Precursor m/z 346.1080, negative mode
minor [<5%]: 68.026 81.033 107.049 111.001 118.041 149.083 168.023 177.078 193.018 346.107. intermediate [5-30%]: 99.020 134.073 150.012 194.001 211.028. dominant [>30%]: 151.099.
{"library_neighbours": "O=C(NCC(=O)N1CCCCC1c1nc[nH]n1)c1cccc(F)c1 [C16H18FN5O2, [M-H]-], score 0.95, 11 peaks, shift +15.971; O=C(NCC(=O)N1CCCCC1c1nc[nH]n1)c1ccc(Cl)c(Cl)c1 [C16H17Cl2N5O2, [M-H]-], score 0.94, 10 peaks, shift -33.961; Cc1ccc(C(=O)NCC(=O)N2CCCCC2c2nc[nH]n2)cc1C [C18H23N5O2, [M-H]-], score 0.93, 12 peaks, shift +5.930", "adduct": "[M-H]-", "neutral_mass": "347.1149", "formula": "C16H18ClN5O2", "smiles": "O=C(NCC(=O)N1CCCCC1c1nc[nH]n1)c1cccc(Cl)c1", "instrument": "Bruker timsTOF Pro 2", "collision_energy": "40 eV", "ccs": "180.1"}
